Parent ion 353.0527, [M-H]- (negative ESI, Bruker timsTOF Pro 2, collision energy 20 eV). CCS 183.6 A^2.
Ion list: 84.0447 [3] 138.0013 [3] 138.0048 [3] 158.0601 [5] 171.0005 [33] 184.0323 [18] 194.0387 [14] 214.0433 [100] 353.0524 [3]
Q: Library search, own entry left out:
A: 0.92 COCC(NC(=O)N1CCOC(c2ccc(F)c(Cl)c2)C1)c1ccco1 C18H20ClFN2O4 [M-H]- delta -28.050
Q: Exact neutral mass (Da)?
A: 354.0605
Q: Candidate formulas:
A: C16H16ClFN2O2S (-1.5 ppm), C16H13ClF2N2O3 (+4.8 ppm), C16H19ClN2OS2 (-7.8 ppm), C19H12ClFN2O2 (+8.0 ppm), C9H10ClF3N8O2 (+9.2 ppm); 146 CHNOPSFCl formulas within 10 ppm
Q: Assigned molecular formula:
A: C16H16ClFN2O2S
Q: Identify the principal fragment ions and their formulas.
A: 184.0323 C9H8ClFN-, 158.0601 C10H8NO-, 84.0447 C4H6NO-
Q: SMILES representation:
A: O=C(NCc1ccsc1)N1CCOC(c2ccc(F)c(Cl)c2)C1
